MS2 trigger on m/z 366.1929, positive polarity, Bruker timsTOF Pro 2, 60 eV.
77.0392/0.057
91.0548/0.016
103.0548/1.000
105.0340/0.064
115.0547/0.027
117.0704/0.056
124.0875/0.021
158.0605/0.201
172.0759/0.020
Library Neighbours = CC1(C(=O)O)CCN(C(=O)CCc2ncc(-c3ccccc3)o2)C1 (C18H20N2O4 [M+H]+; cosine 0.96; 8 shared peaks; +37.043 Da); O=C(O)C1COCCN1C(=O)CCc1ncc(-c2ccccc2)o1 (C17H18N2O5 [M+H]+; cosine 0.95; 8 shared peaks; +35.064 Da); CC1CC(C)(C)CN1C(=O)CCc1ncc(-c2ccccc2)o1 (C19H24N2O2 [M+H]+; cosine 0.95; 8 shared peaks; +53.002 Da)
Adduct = [M+H]+
Neutral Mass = 365.1852
Candidate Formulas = C20H23N5O2 (+1.2 ppm), C14H29Cl2N7 (-1.4 ppm), C12H27F4N5OS (-4.4 ppm), C19H27NO6 (+4.9 ppm), C14H27F4NO5 (+8.5 ppm); 42 CHNOPSFCl formulas within 10 ppm
Formula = C20H23N5O2
Precursor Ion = C20H24N5O2+
Name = 1-[4-(1-methyl-1H-pyrazol-4-yl)piperazin-1-yl]-3-(5-phenyl-1,3-oxazol-2-yl)propan-1-one
Smiles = Cn1cc(N2CCN(C(=O)CCc3ncc(-c4ccccc4)o3)CC2)cn1
